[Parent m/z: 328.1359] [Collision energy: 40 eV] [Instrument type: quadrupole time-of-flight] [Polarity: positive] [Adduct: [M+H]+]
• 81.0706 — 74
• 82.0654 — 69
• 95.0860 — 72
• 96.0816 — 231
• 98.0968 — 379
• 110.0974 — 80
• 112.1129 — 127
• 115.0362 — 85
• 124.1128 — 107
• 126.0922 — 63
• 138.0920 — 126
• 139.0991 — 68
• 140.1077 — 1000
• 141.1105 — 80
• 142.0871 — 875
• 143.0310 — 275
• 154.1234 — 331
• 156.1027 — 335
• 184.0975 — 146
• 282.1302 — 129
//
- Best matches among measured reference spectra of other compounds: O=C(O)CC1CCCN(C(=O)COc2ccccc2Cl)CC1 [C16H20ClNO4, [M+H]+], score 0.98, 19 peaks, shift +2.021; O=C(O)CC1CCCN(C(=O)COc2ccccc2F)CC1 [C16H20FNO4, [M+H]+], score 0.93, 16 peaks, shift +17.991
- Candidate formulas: C16H19F2NO4 (+1.3 ppm), C12H24ClFN3O2P (+2.3 ppm), C13H27Cl2N3S (-5.0 ppm), C12H15F2N7O2 (+9.5 ppm); 46 CHNOPSFCl formulas within 10 ppm
- Which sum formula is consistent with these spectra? C16H19F2NO4
- Product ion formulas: 156.1027 C8H14NO2+, 154.1234 C9H16NO+, 142.0871 C7H12NO2+, 140.1077 C8H14NO+, 98.0968 C6H12N+
- What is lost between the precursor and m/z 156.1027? C8H6F2O2
- Tentative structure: O=C(O)CC1CCCN(C(=O)COc2ccc(F)cc2F)CC1
